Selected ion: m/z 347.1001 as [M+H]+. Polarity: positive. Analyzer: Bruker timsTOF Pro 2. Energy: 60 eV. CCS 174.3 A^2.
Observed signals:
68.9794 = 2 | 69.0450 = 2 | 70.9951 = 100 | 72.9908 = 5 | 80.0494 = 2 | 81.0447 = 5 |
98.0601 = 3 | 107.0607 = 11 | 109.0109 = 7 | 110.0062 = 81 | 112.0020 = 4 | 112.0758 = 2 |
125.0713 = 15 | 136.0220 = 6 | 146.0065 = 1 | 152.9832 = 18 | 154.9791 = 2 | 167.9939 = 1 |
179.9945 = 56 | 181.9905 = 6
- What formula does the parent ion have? C16H19N4OS2+
- If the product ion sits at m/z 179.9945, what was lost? C8H13N3O
- Neutral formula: C16H18N4OS2
- Write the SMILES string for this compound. c1csc(-c2nc(CN3CCOC(Cn4cccn4)C3)cs2)c1
